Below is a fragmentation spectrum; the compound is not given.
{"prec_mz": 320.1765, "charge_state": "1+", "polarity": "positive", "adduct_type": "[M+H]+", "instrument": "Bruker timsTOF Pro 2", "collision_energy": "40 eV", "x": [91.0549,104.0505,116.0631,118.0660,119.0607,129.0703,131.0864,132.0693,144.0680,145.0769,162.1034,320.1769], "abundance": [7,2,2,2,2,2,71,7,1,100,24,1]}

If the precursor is [M+H]+, then M = 320.1765 - 1.0073 = 319.1692 Da.
formula_candidates=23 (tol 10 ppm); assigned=C20H21N3O; error=+2.4 ppm; rdbe=12
Going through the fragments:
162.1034 C9H12N3+, loss of C11H10O
145.0769 C9H9N2+, loss of C11H13NO
132.0693 C8H8N2+, loss of C12H14NO
131.0864 C10H11+, loss of C10H11N3O
91.0549 C7H7+, loss of C13H15N3O; benzyl/tropylium
Annotation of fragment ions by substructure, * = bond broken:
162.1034 *NCCc1c[nH]c2ncccc12
145.0769 *CCc1c[nH]c2ncccc12
132.0693 *Cc1c[nH]c2ncccc12
131.0864 *C1CCCc2ccccc21
Match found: C20H21N3O / O=C(NCCc1c[nH]c2ncccc12)C1CCCc2ccccc21
